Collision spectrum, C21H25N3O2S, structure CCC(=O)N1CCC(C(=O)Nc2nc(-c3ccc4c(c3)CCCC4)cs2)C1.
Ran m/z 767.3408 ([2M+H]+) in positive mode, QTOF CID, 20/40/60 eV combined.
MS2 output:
<peaks>
<ion productMz="384.1741" i="100"/>
<ion productMz="231.0954" i="13"/>
</peaks>
Ion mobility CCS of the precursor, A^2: 266.9
